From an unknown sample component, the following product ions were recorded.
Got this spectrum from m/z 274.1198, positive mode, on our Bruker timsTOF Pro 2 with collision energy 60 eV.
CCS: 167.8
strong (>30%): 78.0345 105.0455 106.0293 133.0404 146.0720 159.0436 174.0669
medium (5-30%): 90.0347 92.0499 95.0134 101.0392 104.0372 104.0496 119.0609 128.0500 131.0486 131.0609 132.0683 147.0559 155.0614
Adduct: [M+H]+
Neutral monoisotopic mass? 273.1113
What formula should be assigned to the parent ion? C14H16N3O3+
Molecular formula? C14H15N3O3
Annotated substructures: ester, amide, methoxy, benzene ring, pyrazole
Report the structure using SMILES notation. COC(=O)C1(C(=O)Nc2ccc3c(C)n[nH]c3c2)CC1
Name: methyl 1-[(3-methyl-1H-indazol-6-yl)carbamoyl]cyclopropane-1-carboxylate
